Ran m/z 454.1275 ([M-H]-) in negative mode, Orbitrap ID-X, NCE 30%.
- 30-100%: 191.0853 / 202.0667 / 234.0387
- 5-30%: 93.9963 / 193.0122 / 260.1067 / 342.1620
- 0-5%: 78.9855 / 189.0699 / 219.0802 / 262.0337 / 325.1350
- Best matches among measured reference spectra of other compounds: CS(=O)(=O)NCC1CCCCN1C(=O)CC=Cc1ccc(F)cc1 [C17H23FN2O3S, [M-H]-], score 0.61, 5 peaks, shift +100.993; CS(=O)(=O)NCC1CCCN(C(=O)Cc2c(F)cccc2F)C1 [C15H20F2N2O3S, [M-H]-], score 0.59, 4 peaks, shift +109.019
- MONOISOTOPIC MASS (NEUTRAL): 455.1349
- Which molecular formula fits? C20H26FN3O4S2
- Suggested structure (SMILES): CS(=O)(=O)NCC1CCCCN1C(=O)C1CSC2(c3ccc(F)cc3)CCC(=O)N12
